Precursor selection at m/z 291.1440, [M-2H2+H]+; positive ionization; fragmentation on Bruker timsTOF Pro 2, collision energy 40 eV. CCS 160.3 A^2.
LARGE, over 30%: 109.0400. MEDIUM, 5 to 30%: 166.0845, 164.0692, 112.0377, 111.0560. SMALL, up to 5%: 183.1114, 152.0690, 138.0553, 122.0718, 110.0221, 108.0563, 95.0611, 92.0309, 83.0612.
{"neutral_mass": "294.1692", "precursor_ion": "C14H19N4O3+", "formula": "C14H22N4O3", "rdbe": "6", "groups": "amide, lactam", "smiles": "Cc1noc(CCCC(=O)NC2CCC(=O)NC2(C)C)n1"}
